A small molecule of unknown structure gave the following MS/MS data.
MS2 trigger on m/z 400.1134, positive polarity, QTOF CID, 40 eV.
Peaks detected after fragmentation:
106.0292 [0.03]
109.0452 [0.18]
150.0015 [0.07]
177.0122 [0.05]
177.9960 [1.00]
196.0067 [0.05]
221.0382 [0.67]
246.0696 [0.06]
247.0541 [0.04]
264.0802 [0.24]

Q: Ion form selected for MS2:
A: [M+H]+
Q: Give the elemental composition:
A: C20H18FN3O3S
Q: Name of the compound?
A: 2-(2-fluorophenyl)-1-{4-[2-(furan-3-yl)-1,3-thiazole-4-carbonyl]piperazin-1-yl}ethan-1-one
Q: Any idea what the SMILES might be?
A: O=C(Cc1ccccc1F)N1CCN(C(=O)c2csc(-c3ccoc3)n2)CC1
